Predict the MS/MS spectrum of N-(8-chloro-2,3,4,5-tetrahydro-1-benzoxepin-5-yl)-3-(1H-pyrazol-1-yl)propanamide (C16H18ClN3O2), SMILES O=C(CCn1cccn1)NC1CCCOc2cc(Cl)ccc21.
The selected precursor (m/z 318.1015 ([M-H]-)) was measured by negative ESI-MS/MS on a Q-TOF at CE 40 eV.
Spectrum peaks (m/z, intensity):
dominant at m/z 67.030, 154.009, 179.027.
intermediate at m/z 119.035, 126.996.
minor at m/z 138.068, 138.071.
Ion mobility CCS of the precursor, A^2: 174.9
